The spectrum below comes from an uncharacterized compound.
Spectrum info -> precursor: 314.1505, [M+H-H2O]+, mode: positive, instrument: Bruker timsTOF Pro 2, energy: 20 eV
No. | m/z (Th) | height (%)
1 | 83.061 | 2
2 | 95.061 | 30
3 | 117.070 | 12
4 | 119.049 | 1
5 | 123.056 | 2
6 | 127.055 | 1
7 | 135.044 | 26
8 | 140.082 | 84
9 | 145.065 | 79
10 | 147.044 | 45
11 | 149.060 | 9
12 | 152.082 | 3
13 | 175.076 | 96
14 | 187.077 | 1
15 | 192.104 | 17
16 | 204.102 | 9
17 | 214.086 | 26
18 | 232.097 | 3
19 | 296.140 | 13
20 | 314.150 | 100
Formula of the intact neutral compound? C17H21N3O4
Elucidated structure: CCOc1cc(C(=O)N2CCOC(c3nnc(C)o3)C2)ccc1C
